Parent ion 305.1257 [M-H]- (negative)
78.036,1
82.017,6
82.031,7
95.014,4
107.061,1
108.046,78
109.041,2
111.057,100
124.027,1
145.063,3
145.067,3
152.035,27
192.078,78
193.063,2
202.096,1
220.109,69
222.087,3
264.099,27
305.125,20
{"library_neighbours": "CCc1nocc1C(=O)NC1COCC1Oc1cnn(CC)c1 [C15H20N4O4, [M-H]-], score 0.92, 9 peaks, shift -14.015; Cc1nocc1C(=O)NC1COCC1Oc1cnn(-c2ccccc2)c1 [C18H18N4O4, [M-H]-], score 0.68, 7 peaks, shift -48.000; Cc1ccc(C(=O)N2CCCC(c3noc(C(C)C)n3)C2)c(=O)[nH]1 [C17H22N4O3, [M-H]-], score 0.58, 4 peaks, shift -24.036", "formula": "C14H18N4O4", "fragments": "192.078 C9H10N3O2-, 152.035 C7H6NO3-, 111.057 C5H7N2O-, 108.046 C6H6NO-, 82.031 C4H4NO-", "smiles": "CCn1cc(OC2COCC2NC(=O)c2conc2C)cn1", "instrument": "Bruker timsTOF Pro 2", "collision_energy": "20/40/60 eV combined", "ccs": "167.2"}
